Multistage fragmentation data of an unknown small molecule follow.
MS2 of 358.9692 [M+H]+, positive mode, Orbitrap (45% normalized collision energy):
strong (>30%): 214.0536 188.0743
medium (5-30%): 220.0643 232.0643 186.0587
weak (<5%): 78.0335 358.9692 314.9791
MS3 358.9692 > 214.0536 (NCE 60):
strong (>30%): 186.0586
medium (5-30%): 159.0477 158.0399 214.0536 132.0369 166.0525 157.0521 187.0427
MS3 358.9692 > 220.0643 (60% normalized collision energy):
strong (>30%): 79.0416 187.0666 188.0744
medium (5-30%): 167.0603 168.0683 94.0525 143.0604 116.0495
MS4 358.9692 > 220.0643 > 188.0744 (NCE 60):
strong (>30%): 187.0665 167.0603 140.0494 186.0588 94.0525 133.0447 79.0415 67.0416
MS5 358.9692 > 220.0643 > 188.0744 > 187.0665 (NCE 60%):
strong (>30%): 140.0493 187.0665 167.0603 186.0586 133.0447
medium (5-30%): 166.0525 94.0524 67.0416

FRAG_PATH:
C12H9FIN2O2+ -(H2IO)-> C12H7FN2O+
{"formula": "C12H8FIN2O2", "smiles": "C(=O)(O)c1ccncc1Nc1ccc(I)cc1F"}
